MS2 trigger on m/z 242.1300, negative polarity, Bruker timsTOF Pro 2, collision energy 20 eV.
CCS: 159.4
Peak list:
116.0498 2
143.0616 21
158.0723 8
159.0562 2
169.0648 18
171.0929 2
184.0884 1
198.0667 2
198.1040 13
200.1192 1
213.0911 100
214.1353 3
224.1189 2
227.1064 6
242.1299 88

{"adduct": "[M-H]-", "formula": "C14H17N3O", "smiles": "C(C)(O)C1(Nc2ncnc3ccc(C)cc23)CC1"}
